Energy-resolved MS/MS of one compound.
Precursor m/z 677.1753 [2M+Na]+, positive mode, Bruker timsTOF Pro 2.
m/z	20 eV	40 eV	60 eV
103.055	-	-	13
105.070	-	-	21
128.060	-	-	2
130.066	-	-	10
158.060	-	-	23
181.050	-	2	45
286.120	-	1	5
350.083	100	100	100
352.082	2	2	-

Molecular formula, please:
C18H17NO3S
Candidate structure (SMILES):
Cc1ccccc1CS(=O)(=O)Cc1coc(-c2ccccc2)n1
